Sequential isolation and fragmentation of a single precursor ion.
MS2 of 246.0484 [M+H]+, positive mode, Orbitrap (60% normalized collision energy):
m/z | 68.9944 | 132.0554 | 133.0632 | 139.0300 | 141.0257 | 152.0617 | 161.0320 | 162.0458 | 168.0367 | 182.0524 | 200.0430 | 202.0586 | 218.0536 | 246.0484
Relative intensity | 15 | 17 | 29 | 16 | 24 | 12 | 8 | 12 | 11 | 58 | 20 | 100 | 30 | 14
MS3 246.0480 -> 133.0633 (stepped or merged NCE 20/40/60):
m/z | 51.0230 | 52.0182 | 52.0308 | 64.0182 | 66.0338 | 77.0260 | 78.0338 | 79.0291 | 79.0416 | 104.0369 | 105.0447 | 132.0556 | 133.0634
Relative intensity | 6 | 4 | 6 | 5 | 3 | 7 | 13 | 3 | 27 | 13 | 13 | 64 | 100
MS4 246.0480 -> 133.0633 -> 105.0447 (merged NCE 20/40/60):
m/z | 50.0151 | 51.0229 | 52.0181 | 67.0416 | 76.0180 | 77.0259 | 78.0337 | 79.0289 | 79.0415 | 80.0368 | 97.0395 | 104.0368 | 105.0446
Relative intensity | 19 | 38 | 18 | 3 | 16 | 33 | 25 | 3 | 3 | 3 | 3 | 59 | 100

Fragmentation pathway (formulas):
C9H7F3N3O2+ -(C2F3O2)-> C7H7N3+ -(CH2N)-> C6H5N2+
Formula: C9H6F3N3O2
Smiles: Cn1c(C(F)(F)F)nc2cncc(C(=O)O)c21
